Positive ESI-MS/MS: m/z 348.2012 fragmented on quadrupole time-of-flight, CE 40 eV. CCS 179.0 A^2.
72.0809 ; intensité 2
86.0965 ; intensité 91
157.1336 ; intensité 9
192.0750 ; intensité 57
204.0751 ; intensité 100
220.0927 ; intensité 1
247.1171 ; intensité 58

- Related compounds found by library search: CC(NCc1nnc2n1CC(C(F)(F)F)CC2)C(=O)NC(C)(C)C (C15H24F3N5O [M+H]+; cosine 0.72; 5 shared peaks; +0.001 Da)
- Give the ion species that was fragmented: [M+H]+
- From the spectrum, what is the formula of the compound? C15H24F3N5O
- What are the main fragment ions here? 247.1171 C10H14F3N4+, 204.0751 C8H9F3N3+, 192.0750 C7H9F3N3+, 157.1336 C8H17N2O+, 86.0965 C5H12N+
- Please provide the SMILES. CCN(CC)C(=O)C(C)NCc1nnc2n1CC(C(F)(F)F)CC2
